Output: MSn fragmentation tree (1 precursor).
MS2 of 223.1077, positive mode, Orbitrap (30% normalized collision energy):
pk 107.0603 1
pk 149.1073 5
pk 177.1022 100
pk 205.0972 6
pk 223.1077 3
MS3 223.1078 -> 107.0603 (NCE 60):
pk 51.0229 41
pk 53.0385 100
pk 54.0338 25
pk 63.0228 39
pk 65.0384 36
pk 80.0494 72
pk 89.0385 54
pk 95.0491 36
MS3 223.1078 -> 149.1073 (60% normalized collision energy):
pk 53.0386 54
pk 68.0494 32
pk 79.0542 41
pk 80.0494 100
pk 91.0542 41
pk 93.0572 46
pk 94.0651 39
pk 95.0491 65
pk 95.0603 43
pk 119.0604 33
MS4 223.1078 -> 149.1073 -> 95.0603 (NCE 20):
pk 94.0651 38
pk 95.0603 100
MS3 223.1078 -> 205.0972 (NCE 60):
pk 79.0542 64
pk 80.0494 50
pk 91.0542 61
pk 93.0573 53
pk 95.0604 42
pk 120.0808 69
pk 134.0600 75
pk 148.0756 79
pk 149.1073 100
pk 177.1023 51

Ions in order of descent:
C11H15N2O3+ -(C5H8O3)-> C6H7N2+
C11H15N2O3+ -(C2H2O3)-> C9H13N2+ -(C4H6)-> C5H7N2+
C11H15N2O3+ -(H2O)-> C11H13N2O2+
Name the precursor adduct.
[M+H]+
Neutral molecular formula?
C11H14N2O3
Which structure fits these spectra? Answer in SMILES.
O=C(O)Cn1nc2c(cc1=O)CCCCC2
